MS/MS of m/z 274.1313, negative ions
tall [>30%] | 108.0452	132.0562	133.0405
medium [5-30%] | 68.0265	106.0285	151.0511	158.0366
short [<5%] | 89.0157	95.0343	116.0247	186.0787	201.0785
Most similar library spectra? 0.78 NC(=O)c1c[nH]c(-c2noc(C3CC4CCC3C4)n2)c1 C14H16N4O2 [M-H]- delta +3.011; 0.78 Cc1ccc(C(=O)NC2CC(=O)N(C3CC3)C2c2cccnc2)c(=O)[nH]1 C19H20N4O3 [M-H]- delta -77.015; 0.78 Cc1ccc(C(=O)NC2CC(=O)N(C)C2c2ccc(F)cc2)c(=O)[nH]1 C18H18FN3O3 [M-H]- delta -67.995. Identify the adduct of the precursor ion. [M-H]-. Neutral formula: C13H17N5O2. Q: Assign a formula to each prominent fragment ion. 151.0511 C7H7N2O2-, 133.0405 C7H5N2O-, 108.0452 C6H6NO-, 106.0285 C6H4NO-, 68.0265 C2H2N3-. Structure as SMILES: CCCOc1nc(C)ccc1C(=O)NCc1nnc[nH]1. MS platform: Bruker timsTOF Pro 2. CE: 60 eV. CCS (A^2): 168.2.
